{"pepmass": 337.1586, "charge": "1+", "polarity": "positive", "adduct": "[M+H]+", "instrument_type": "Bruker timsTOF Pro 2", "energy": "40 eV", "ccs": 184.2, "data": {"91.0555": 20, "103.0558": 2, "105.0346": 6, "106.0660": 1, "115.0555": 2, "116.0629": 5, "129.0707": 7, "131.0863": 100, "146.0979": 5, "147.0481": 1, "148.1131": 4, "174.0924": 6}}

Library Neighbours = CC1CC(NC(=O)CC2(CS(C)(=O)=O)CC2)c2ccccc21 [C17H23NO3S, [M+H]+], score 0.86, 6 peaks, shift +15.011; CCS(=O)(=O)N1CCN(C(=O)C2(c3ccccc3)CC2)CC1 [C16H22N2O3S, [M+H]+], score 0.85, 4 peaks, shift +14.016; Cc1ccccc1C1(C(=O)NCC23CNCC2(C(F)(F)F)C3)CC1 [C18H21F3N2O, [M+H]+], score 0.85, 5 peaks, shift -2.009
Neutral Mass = 336.1508
Candidate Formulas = C17H24N2O3S (+1.7 ppm), C14H25FN2O4S (-1.7 ppm), C16H29ClO3S (-3.8 ppm), C10H21FN8O2S (+6.3 ppm), C12H22F2N6OS (-9.1 ppm); 50 CHNOPSFCl formulas within 10 ppm
Formula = C17H24N2O3S
Fragments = 174.0924 C11H12NO+, 146.0979 C10H12N+, 131.0863 C10H11+, 129.0707 C10H9+, 91.0555 C7H7+
Diagnostic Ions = 91.0555 = benzyl/tropylium
Smiles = O=C(NCC1CCS(=O)(=O)CC1)N1CCC(c2ccccc2)C1
Name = N-[(1,1-dioxo-1lambda6-thian-4-yl)methyl]-3-phenylpyrrolidine-1-carboxamide
